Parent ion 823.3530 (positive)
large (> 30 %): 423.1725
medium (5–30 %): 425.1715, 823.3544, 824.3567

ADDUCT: [2M+Na]+
FORMULA: C22H28N2O3S
PRECURSOR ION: C44H56N4NaO6S2+
INSTRUMENT: Bruker timsTOF Pro 2
COLLISION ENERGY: 20/40/60 eV combined
CCS: 265.4
